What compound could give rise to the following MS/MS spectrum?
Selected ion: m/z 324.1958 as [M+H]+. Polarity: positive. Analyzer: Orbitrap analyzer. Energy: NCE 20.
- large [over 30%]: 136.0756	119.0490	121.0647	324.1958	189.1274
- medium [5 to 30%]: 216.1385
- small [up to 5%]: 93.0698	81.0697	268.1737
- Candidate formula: C21H25NO2
- Structure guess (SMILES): COc1ccc(C2(CNC(=O)c3ccc(C)cc3)CCCC2)cc1
